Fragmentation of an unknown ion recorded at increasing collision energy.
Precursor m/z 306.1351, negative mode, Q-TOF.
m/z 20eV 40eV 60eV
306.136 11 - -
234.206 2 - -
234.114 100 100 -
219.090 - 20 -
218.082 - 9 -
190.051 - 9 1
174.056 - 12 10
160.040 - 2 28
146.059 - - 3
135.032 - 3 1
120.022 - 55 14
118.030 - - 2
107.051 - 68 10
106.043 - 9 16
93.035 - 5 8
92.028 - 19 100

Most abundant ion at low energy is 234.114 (C13H16NO3-); at high energy it is 92.028 (C6H4O-).
1. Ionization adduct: [M-H]-
2. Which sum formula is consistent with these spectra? C16H21NO5
3. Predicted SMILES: COc1ccc(C(=O)N(CCC(=O)O)C2CCOCC2)cc1
